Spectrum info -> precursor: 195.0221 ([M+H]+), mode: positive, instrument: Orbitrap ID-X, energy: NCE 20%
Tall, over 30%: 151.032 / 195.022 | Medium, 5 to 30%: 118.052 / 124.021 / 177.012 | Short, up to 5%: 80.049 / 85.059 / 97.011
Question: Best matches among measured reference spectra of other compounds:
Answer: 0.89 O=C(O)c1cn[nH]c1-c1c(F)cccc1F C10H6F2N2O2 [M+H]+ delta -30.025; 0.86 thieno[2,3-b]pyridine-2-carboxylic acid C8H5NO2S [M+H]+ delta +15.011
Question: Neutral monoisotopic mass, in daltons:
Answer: 194.0150
Question: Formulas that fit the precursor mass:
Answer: C8H6N2O2S (-0.9 ppm), C7H8ClFO3 (+1.2 ppm), C6H8FO4P (+2.1 ppm), C8H3F5 (-3.4 ppm), C5H4F2N2O4 (+4.7 ppm)
Question: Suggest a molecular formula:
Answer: C8H6N2O2S
Question: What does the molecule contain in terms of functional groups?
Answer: carboxylic acid; thiophene; pyrazole
Question: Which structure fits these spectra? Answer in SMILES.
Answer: O=C(O)c1ccc(-c2ccn[nH]2)s1
